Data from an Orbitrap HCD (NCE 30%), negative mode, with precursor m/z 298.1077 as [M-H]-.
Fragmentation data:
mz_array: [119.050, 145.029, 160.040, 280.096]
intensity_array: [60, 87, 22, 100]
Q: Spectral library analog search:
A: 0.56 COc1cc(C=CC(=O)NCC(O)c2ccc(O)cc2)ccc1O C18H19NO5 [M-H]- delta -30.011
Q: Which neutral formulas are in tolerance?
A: C12H18ClN5O2 (+0.2 ppm), C10H14FN7O3 (+2.5 ppm), C17H17NO4 (-2.6 ppm); 17 CHNOPSFCl formulas within 5 ppm
Q: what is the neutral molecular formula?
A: C17H17NO4
Q: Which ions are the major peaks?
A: 280.096 C17H14NO3-; 160.040 C9H6NO2-; 145.029 C9H5O2-; 119.050 C8H7O-
Q: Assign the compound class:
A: Phenylpropanoids and polyketides > Cinnamic acids and derivatives > Hydroxycinnamic acids and derivatives
Q: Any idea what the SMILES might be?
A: O=C(C=Cc1ccc(O)cc1)NCC(O)c1ccc(O)cc1
Q: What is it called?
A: N-trans-p-Coumaroyloctopamine
Q: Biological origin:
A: Solanum melongena
